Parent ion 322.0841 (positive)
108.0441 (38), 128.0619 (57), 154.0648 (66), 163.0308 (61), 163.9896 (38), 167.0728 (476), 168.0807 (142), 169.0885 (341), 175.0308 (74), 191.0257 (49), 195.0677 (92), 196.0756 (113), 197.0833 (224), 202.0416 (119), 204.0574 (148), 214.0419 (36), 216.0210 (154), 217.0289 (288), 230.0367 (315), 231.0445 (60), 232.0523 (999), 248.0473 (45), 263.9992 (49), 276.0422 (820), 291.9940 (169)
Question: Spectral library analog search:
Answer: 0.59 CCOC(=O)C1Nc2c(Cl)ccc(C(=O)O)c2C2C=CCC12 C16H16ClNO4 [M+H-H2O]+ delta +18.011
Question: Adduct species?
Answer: [M+H]+
Question: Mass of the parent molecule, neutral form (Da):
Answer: 321.0768
Question: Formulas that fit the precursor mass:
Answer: C16H16ClNO4 (+0.1 ppm), C9H15F4N3O3S (-0.6 ppm), C20H10F3N (+0.9 ppm), C10H8F5N7 (+2.1 ppm); 35 CHNOPSFCl formulas within 5 ppm
Question: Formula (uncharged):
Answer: C16H16ClNO4
Question: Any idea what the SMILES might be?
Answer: CCOC(=O)c1cc(-c2cc(Cl)ccc2C(=O)O)n(C)c1C
Question: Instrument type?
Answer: Orbitrap ID-X
Question: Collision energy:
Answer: NCE 60
